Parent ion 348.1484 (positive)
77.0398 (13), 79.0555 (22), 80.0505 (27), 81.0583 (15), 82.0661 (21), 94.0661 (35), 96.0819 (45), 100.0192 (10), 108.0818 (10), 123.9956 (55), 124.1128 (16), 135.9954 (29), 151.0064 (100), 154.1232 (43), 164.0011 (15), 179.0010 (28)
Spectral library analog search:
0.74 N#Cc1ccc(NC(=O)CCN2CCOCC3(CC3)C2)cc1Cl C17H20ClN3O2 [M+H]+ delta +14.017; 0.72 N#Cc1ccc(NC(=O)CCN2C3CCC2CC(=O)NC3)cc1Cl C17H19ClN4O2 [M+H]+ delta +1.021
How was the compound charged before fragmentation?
[M+H]+
Candidate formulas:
C14H23FN3O4P (+0.3 ppm), C18H22ClN3O2 (+3.1 ppm), C13H27F2NO3S2 (+3.1 ppm), C16H18FN5O3 (+5.1 ppm), C13H24F3NO4S (+9.5 ppm); 65 CHNOPSFCl formulas within 10 ppm
Formula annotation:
C18H22ClN3O2
The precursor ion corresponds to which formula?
C18H23ClN3O2+
Fragment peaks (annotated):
179.0010 C8H4ClN2O+; 154.1232 C9H16NO+; 151.0064 C7H4ClN2+; 135.9954 C7H3ClN+; 123.9956 C6H3ClN+; 96.0819 C6H10N+; 94.0661 C6H8N+; 80.0505 C5H6N+
Structure, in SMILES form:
CC1CN(CCC(=O)Nc2ccc(C#N)c(Cl)c2)CC(C2CC2)O1
MS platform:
Bruker timsTOF Pro 2
CE:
60 eV
CCS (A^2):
193.8
